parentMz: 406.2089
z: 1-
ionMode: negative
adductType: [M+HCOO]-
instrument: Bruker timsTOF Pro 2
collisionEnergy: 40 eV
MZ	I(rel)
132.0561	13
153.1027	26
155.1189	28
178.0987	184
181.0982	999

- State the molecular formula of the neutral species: C18H27N5O3
- formula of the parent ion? C19H28N5O5-
- Exercise: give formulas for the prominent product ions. 181.0982 C9H13N2O2-, 178.0987 C9H12N3O-
- RDB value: 8
- Annotated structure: NC(=O)C1CCCCCC1NC(=O)Nc1ccc(N2CCOCC2)nc1
